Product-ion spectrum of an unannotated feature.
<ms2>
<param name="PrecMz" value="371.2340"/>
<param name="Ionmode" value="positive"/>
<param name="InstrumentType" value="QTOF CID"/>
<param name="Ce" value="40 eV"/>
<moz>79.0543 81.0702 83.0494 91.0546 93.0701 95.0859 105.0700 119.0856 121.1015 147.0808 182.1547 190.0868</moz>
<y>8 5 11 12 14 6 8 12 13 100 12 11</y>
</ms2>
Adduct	[M+H]+
Neutral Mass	370.2256
Precursor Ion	C22H31N2O3+
Fragments	190.0868 C11H12NO2+; 182.1547 C11H20NO+; 147.0808 C10H11O+; 121.1015 C9H13+; 119.0856 C9H11+; 93.0701 C7H9+; 91.0546 C7H7+; 83.0494 C5H7O+
Diagnostic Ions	91.0546 = benzyl/tropylium
Formula	C22H30N2O3
Rdbe	9
Groups	urea; benzene ring
Smiles	O=C(NCCc1ccc2c(c1)CCO2)N1CC2(CCC2)C1C1CCOCC1
